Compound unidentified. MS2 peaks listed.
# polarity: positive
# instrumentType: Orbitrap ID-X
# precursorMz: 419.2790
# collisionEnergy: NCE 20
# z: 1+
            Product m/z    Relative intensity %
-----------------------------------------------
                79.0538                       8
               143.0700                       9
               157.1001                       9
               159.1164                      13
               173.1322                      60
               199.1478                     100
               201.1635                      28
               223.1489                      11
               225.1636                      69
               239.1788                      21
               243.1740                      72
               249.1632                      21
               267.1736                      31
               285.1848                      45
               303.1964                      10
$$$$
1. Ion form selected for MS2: [M+H-H2O]+
2. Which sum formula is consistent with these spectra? C25H40O6
3. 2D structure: CCC(C)(C)C(=O)OC1CC(C)C=C2C=CC(C)C(CCC(O)CC(O)CC(=O)O)C21
4. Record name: Simvastatin acid
